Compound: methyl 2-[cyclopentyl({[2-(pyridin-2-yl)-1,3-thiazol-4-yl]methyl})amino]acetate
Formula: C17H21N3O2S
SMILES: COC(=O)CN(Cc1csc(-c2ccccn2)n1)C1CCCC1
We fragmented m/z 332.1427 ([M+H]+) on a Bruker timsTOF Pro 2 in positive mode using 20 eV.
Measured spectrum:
175.033 : 999
332.143 : 435
264.080 : 135
272.122 : 104
177.029 : 49
156.102 : 33
Collision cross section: 177.5
